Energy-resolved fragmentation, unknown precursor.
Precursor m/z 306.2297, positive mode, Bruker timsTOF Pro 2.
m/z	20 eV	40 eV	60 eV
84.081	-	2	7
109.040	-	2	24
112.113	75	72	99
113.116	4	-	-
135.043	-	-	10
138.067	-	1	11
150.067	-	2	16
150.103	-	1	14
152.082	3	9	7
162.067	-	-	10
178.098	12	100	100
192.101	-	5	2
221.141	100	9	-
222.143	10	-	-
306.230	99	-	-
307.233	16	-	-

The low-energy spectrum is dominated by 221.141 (C11H17N4O+), the high-energy spectrum by 178.098 (C9H12N3O+).
adduct	[M+H]+
fragments	221.141 C11H17N4O+; 178.098 C9H12N3O+; 162.067 C8H8N3O+; 150.103 C8H12N3+; 150.067 C7H8N3O+; 138.067 C6H8N3O+; 112.113 C7H14N+; 109.040 C5H5N2O+
formula	C16H27N5O
smiles	COc1ccnc(N2CCN(CCN3CCCCC3)CC2)n1
